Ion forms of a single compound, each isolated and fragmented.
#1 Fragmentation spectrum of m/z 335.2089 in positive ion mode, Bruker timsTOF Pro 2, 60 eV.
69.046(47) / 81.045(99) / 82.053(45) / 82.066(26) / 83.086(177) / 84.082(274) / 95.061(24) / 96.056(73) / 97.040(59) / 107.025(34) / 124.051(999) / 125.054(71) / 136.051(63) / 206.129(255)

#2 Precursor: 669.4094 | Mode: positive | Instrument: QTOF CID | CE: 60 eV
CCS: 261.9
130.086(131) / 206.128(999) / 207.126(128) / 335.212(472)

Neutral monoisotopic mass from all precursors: 334.2016 from 335.2089 as [M+H]+, 334.2011 from 669.4094 as [2M+H]+.
Which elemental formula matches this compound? C17H26N4O3
What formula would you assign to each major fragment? from the [2M+H]+ precursor, 207.126 C10H15N4O+, 206.128 C11H16N3O+, 130.086 C6H12NO2+
What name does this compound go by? 1-[(3-cyclohexyl-1-methyl-1H-pyrazol-4-yl)carbamoyl]-3-methylpyrrolidine-3-carboxylic acid
Which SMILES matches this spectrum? Cn1cc(NC(=O)N2CCC(C)(C(=O)O)C2)c(C2CCCCC2)n1
